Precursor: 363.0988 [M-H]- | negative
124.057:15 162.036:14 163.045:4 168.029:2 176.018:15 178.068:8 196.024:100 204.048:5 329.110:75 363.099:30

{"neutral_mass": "364.1057", "formula": "C18H18F2N2O2S", "groups": "amide; thioether; benzene ring; aryl fluoride", "smiles": "Cc1ccc(NC(=O)CSCC(=O)Nc2ccc(C)c(F)c2)cc1F", "name": "N-(3-fluoro-4-methylphenyl)-2-({[(3-fluoro-4-methylphenyl)carbamoyl]methyl}sulfanyl)acetamide", "instrument": "Bruker timsTOF Pro 2", "collision_energy": "20 eV", "ccs": "190.2"}
